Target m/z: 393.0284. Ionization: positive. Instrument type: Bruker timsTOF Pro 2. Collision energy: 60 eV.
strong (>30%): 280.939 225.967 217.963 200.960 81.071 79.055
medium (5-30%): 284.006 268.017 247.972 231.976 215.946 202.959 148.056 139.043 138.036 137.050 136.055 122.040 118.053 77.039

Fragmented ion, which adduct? [M+H]+. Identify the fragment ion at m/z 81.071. C6H9+. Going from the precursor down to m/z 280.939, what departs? C7H12O. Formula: C14H18BrFN2O3S. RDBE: 6. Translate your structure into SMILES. C1COC2(CCCC2)CN1c1c(F)cc(S(N)(=O)=O)cc1Br.
